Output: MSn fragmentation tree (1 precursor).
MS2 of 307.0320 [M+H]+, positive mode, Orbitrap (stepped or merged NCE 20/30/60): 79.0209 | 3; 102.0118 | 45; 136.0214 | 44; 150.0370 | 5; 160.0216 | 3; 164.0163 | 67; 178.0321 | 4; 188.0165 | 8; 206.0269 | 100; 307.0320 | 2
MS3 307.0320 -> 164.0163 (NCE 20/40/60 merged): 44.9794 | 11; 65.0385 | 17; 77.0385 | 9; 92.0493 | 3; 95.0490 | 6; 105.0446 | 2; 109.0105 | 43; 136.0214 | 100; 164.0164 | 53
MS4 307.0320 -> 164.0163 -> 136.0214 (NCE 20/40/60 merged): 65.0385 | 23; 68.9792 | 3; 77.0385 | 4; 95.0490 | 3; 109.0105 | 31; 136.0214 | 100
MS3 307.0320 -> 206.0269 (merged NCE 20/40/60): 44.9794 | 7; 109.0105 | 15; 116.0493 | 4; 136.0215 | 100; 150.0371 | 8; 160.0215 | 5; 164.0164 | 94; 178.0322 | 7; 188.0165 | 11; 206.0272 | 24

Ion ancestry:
C12H11N4O2S2+ -(C4H5N3OS)-> C8H6NOS+ -(CO)-> C7H6NS+
C12H11N4O2S2+ -(C2H3N3S)-> C10H8NO2S+
Formula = C12H10N4O2S2
Smiles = O=C(CC1Sc2ccccc2NC1=O)Nc1nncs1
